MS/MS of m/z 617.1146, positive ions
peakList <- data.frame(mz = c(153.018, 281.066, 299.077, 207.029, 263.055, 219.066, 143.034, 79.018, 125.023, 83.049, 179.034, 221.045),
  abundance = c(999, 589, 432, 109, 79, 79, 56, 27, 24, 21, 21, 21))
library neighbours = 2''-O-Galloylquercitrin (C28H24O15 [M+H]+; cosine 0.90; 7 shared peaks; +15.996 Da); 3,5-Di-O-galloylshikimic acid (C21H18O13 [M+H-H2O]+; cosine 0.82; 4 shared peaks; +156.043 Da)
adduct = [M+H]+
neutral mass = 616.1064
formula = C28H24O16
fragments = 299.077 C13H15O8+; 281.066 C13H13O7+; 263.055 C13H11O6+; 207.029 C10H7O5+; 153.018 C7H5O4+
diagnostic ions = 153.018 = flavonoid A-ring RDA ion (1,3A+)
np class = Shikimates and Phenylpropanoids / Flavonoids
groups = ester; phenol; alcohol; glycoside; benzene ring
name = Gallomyricitrin
smiles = CC1OC(Oc2c(-c3cc(O)c(O)c(O)c3)oc3cc(O)cc(O)c3c2=O)C(OC(=O)c2cc(O)c(O)c(O)c2)C(O)C1O
reported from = Phedimus selskianus, Morella rubra
instrument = Orbitrap ID-X
collision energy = stepped or merged NCE 15/20/60
